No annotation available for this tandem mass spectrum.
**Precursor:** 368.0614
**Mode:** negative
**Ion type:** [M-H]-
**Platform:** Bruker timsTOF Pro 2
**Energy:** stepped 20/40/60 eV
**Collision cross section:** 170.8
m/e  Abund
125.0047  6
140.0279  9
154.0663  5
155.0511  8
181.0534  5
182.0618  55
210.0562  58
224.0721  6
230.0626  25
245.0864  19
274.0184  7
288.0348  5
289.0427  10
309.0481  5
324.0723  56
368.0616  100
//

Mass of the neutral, [M-H]- basis: 368.0614 + 1.0073 = 369.0687 Da
10 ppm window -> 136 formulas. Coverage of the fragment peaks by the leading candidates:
C20H17ClNO2P +0.4 ppm, 100%
C16H16FNO6S +1.2 ppm, 100%
C12H15N7O3S2 +2.4 ppm, 100%
No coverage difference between C16H16FNO6S and C12H15N7O3S2 was observed; formula = C16H16FNO6S (+1.2 ppm, RDBE 9).
Fragment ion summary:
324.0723 C15H15FNO4S-, loss of carbon dioxide (CO2)
309.0481 C14H12FNO4S-, loss of C2H3O2
155.0511 C8H8FO2-, loss of C8H7NO4S
140.0279 C7H5FO2-, loss of C9H10NO4S
Fragment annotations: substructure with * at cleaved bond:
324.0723 *c1cccc(C)c1NS(=O)(=O)c1cc(OC)c(OC)cc1F
155.0511 *c1cc(OC)c(OC)cc1F
Formula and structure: C16H16FNO6S; COc1cc(F)c(S(=O)(=O)Nc2c(C)cccc2C(=O)O)cc1OC
